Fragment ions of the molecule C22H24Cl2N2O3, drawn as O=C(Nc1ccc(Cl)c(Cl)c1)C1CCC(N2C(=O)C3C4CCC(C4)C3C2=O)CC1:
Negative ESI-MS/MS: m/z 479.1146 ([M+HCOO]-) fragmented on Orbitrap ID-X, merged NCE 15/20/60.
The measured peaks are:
159.9713 36
164.0703 100
268.0280 46
433.1067 70
